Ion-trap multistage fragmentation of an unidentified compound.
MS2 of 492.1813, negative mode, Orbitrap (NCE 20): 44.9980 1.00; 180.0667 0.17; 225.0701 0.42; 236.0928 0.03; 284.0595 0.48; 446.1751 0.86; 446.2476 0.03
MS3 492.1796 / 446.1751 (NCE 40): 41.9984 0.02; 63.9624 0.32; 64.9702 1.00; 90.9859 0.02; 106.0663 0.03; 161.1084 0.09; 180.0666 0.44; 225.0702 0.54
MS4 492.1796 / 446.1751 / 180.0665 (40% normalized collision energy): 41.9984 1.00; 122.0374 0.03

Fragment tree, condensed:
C23H30N3O7S-, minus CH2O2 gives C22H28N3O5S-, minus C13H18N2O2S gives C9H10NO3-
ADDUCT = [M+HCOO]-
FORMULA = C22H29N3O5S
SMILES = c1cccc(N2CCN(S(=O)(=O)CCCNC(=O)c3cc(OC)cc(OC)c3)CC2)c1
